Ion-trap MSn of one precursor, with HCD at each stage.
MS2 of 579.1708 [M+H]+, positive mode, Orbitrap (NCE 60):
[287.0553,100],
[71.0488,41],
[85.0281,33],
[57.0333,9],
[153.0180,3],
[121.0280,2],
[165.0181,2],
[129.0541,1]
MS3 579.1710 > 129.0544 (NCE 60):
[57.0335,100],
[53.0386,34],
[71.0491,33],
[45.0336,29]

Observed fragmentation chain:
C27H31O14+ -(C21H22O11)-> C6H9O3+
FORMULA: C27H30O14
NP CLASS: Shikimates and Phenylpropanoids; Flavonoids
SMILES: CC1OC(Oc2cc(O)c3c(=O)c(OC4OC(C)C(O)C(O)C4O)c(-c4ccc(O)cc4)oc3c2)C(O)C(O)C1O
NAME: Kaempferitrin
